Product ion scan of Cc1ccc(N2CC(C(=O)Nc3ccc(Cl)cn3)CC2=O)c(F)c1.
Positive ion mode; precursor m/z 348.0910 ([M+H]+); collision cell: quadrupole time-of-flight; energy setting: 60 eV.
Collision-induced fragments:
# dominant (30-100%)
91.054 [C7H7+] / 111.995 [C5H3ClN+] / 138.072 [C8H9FN+]
# intermediate (5-30%)
109.045 [C7H6F+] / 110.053 [C7H7F+] / 116.050 [C8H6N+] / 129.022 [C5H6ClN2+] / 141.021 [C6H6ClN2+] / 165.022 [C8H6ClN2+]
